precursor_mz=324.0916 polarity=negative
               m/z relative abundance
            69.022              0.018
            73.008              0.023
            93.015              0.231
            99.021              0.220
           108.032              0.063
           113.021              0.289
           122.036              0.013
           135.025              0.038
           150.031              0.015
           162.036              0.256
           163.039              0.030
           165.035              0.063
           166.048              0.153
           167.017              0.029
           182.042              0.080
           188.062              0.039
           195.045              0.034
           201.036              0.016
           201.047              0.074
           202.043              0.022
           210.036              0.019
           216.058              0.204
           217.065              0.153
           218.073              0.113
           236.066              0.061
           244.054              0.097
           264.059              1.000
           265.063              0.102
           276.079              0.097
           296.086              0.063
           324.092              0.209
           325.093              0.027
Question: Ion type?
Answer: [M-H]-
Question: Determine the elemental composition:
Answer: C13H13F2N5O3
Question: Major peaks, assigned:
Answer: 182.042 C9H6F2NO-, 166.048 C9H6F2N-, 162.036 C9H5FNO-, 113.021 C6H3F2-, 93.015 C6H2F-
Question: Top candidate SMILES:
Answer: COC(=O)C(C)(NC(=O)Cn1cnnn1)c1cc(F)ccc1F
Question: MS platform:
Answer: Bruker timsTOF Pro 2
Question: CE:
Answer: stepped 20/40/60 eV
Question: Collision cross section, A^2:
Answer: 168.9
